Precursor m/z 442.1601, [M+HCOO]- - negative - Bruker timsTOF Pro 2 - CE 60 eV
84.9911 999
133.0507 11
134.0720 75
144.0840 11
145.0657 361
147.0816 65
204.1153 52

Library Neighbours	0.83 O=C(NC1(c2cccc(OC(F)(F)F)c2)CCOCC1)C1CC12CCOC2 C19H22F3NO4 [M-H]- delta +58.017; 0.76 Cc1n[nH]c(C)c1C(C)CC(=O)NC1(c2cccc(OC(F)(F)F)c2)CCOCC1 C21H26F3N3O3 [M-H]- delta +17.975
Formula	C19H22F3N3O3
Fragments	145.0657 C10H9O-; 134.0720 C7H8N3-; 84.9911 CF3O-
Smiles	Cn1cc(CCC(=O)NC2(c3cccc(OC(F)(F)F)c3)CCOCC2)cn1
